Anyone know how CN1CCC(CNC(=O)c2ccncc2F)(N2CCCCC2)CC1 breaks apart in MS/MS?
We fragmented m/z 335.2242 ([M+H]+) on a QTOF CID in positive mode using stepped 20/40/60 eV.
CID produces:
strong (>30%): 250.136
medium (5-30%): 96.025 110.097 124.020 207.093 335.225
